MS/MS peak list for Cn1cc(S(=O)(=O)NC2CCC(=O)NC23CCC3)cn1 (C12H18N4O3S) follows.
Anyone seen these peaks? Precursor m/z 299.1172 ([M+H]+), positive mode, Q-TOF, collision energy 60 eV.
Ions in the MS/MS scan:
65.0385 (89) [C5H5+]
67.0421 (141) [C4H5N+]
67.0549 (146) [C5H7+]
77.0390 (571) [C6H5+]
79.0544 (172) [C6H7+]
80.0504 (167) [C5H6N+]
81.0451 (234) [C4H5N2+]
81.0580 (107) [C5H7N+]
82.0651 (999) [C5H8N+]
83.0871 (44) [C6H11+]
84.0808 (297) [C5H10N+]
91.0547 (281) [C7H7+]
93.0583 (115) [C6H7N+]
93.0702 (77) [C7H9+]
94.0653 (387) [C6H8N+]
96.0816 (342) [C6H10N+]
97.0402 (74) [C4H5N2O+]
110.0595 (45) [C6H8NO+]
110.0972 (281) [C7H12N+]
145.0080 (353) [C4H5N2O2S+]
Ion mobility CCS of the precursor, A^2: 166.6
